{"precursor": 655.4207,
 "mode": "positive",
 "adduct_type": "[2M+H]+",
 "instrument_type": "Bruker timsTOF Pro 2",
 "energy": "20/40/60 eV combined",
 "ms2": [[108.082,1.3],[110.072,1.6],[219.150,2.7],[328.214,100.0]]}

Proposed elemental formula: C18H25N5O. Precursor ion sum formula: C36H51N10O2+. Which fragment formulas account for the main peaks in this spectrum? 328.214 C18H26N5O+. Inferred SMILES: Cc1ccc(NC2CCN(C(=O)C3(C#N)CCCCC3)CC2)nn1.
